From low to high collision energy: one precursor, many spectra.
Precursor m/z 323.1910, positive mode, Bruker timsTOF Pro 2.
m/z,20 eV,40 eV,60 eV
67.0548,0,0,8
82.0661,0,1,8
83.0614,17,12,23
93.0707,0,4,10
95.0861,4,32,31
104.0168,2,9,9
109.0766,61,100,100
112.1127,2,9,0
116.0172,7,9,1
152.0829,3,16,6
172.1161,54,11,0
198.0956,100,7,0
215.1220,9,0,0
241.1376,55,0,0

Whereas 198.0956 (C10H16NOS+) is the most intense fragment under gentle conditions, 109.0766 (C6H9N2+) prevails under harsh ones.
{"adduct": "[M+H]+", "fragments": "241.1376 C12H21N2OS+; 198.0956 C10H16NOS+; 172.1161 C9H18NS+; 152.0829 C7H10N3O+; 109.0766 C6H9N2+; 95.0861 C7H11+; 93.0707 C7H9+; 83.0614 C4H7N2+", "formula": "C16H26N4OS", "smiles": "n1cc(C(C)NC(=O)N2CCSC3(CCCCC3)C2)cn1C"}
